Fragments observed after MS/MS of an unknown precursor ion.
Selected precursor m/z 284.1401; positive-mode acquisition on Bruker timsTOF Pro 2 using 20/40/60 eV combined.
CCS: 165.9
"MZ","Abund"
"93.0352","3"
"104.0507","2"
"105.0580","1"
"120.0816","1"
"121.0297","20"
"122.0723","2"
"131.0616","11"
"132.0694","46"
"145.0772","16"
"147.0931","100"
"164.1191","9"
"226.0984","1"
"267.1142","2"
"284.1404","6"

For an [M+H]+ ion, the uncharged species has mass 284.1401 - 1.0073 = 283.1328 Da.
Mass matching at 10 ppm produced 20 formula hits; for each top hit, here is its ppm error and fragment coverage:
C13H18FN3O3 -1.4 ppm, 94%
C16H17N3O2 +2.6 ppm, 93%
C13H21N3O2S -9.3 ppm, 93%
Tied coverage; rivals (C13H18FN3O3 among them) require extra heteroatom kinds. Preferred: C16H17N3O2, +2.6 ppm, RDBE 10.
Top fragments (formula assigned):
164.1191 C9H14N3+, loss of C7H4O2
147.0931 C9H11N2+, loss of C7H7NO2
145.0772 C9H9N2+, loss of C7H9NO2
132.0694 C8H8N2+, loss of C8H10NO2
131.0616 C8H7N2+, loss of C8H11NO2
121.0297 C7H5O2+, loss of C9H13N3
93.0352 C6H5O+, loss of C10H13N3O
Cleavage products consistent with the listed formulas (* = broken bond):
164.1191 *NC(c1nccc(C)n1)C1CC1
147.0931 *C(c1nccc(C)n1)C1CC1
145.0772 *C(c1nccc(C)n1)C1CC1
132.0694 *c1ccnc(C(*)C2CC2)n1
Confirmed: Cc1ccnc(C(NC(=O)c2ccccc2O)C2CC2)n1 (C16H17N3O2).
